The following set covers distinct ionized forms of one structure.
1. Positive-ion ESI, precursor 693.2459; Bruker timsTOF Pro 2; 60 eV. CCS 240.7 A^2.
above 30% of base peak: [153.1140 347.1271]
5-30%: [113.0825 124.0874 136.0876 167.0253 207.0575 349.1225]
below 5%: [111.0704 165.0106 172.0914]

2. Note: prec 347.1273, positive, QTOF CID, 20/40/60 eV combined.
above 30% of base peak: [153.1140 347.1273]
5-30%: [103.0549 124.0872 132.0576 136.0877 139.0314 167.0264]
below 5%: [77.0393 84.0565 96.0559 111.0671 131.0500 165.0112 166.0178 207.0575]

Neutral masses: 346.1193 from 693.2459 as [2M+H]+, 346.1200 from 347.1273 as [M+H]+.
FORMULA: C17H19ClN4O2
FRAGMENTS: from the [M+H]+ precursor, 167.0264 C9H8ClO+, 153.1140 C7H13N4+, 139.0314 C8H8Cl+, 136.0877 C7H10N3+, 124.0872 C6H10N3+
SMILES: Cc1nnc(CNC(=O)C2CCOc3ccc(Cl)cc32)n1C1CC1
